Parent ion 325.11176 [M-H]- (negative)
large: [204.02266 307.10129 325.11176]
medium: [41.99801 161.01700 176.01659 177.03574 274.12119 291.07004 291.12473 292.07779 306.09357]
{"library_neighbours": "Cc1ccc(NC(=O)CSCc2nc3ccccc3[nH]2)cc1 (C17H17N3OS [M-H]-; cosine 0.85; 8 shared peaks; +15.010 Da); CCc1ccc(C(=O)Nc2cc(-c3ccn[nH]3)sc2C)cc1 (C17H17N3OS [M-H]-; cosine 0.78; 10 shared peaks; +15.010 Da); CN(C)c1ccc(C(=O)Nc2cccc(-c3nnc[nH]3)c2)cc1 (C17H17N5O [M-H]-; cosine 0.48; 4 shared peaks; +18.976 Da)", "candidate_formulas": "C16H22O5S (+0.7 ppm), C10H15FN10S (+1.4 ppm), C9H17ClF2N8O (+2.6 ppm), C17H18N4OS (-3.4 ppm), C10H23N4O4PS (+3.9 ppm); 28 CHNOPSFCl formulas within 5 ppm", "formula": "C17H18N4OS", "fragments": "307.10129 C17H15N4S-, 292.07779 C16H12N4S-, 291.07004 C16H11N4S-, 204.02266 C9H6N3OS-, 161.01700 C8H5N2S-, 41.99801 CNO-", "smiles": "Cc1sc(-c2ccn[nH]2)cc1NC(=O)c1cccc(N(C)C)c1", "name": "3-(DIMETHYLAMINO)-N-[2-METHYL-5-(1H-PYRAZOL-5-YL)THIOPHEN-3-YL]BENZAMIDE", "instrument": "Orbitrap ID-X", "collision_energy": "NCE 45"}
